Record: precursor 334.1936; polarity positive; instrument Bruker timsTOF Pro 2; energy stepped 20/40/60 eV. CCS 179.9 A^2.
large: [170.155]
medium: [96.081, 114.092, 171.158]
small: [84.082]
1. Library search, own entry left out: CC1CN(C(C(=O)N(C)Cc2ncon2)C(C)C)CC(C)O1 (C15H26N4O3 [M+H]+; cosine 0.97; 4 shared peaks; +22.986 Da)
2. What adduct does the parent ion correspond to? [M+H]+
3. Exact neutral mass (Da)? 333.1853
4. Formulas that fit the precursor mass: C17H29ClFNO2 (-2.3 ppm), C18H24FN3O2 (+3.2 ppm), C12H26F3N3O4 (-3.7 ppm), C13H25ClFN7 (+5.8 ppm), C13H24F5N3O (+7.1 ppm); 27 CHNOPSFCl formulas within 10 ppm
5. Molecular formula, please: C18H24FN3O2
6. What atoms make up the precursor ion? C18H25FN3O2+
7. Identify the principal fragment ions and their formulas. 170.155 C10H20NO+; 114.092 C6H12NO+; 96.081 C6H10N+
8. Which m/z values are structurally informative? 84.082 = tetrahydropyridinium (piperidine type)
9. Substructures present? alcohol; tertiary amine; benzene ring; piperidine; aryl fluoride
10. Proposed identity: 4-{2-[5-(2-fluorophenyl)-1,3,4-oxadiazol-2-yl]piperidin-1-yl}-2-methylbutan-2-ol
11. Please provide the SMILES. CC(C)(O)CCN1CCCCC1c1nnc(-c2ccccc2F)o1
